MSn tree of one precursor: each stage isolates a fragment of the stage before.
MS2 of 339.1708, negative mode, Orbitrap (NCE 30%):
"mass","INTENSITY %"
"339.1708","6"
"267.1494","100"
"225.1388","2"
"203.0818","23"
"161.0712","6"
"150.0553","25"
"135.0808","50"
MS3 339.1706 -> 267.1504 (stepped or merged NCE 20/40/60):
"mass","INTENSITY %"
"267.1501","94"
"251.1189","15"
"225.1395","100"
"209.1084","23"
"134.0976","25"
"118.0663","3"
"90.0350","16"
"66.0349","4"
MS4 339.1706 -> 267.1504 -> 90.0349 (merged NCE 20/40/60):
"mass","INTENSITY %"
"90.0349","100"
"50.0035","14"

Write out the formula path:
C20H23N2O3- -(C3H4O2)-> C17H19N2O- -(C11H15NO)-> C6H4N-
Question: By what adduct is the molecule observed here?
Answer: [M-H]-
Question: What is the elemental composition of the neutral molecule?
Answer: C20H24N2O3
Question: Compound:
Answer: N-[3-(acetylamino)phenyl]-2-(4-isopropylphenoxy)propanamide
Question: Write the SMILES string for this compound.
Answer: CC(=O)Nc1cccc(NC(=O)C(C)Oc2ccc(C(C)C)cc2)c1
